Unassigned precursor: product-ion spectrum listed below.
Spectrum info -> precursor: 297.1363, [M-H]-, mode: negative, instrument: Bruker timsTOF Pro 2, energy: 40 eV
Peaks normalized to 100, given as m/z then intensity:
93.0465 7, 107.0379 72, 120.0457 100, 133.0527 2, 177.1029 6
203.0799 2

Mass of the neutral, [M-H]- basis: 297.1363 + 1.0073 = 298.1436 Da
Elemental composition C16H18N4O2 (+2.0 ppm, RDBE 10), picked from 28 formulas within 10 ppm.
MS2 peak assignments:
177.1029 C10H13N2O-, loss of C6H4N2O
120.0457 C7H6NO-, loss of C9H11N3O
93.0465 C5H5N2-, loss of C11H12N2O2
Hence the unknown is O=C(Nc1ccncc1)N1CCN(c2ccc(O)cc2)CC1, corresponding to C16H18N4O2.
